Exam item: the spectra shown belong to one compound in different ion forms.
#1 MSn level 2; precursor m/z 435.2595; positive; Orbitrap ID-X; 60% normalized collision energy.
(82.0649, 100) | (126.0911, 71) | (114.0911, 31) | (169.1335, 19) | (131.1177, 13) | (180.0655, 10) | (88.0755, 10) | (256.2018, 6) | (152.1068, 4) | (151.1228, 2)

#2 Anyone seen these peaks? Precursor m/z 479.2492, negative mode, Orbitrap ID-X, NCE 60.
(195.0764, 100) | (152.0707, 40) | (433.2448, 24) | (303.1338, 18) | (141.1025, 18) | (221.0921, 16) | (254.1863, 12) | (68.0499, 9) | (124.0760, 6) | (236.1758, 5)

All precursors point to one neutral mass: 434.2522 from 435.2595 as [M+H]+; 434.2510 from 479.2492 as [M+HCOO]-.
Formula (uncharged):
C22H34N4O5
Main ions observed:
from the [M+HCOO]- precursor, 433.2448 C22H33N4O5-, 303.1338 C16H19N2O4-, 195.0764 C9H11N2O3-, 152.0707 C8H10NO2-, 141.1025 C7H13N2O-
Molecular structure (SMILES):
COC(=O)c1c(C)[nH]c(C(=O)N2CCC(CC(=O)NCCN3CCOCC3)CC2)c1C
